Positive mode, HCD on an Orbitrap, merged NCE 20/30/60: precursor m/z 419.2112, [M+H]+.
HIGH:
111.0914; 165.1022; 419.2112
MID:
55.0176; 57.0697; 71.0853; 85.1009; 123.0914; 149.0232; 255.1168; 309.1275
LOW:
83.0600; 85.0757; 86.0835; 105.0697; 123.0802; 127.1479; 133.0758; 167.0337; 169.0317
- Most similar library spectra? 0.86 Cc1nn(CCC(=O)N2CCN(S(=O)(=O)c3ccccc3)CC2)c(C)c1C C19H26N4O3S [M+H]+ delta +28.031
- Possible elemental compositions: C21H30N4O3S (+0.1 ppm), C19H32FN2O5P (+1.5 ppm), C16H33F3N4OS2 (-2.1 ppm), C14H33ClFN6O3P (+3.6 ppm), C18H28F6N2O2 (-3.8 ppm); 60 CHNOPSFCl formulas within 5 ppm
- Which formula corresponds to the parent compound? C21H30N4O3S
- For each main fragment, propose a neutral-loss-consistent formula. 165.1022 C9H13N2O+, 111.0914 C6H11N2+, 55.0176 C3H3O+
- Report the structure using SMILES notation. Cc1ccc(S(=O)(=O)N2CCN(C(=O)CCn3nc(C)c(C)c3C)CC2)cc1C
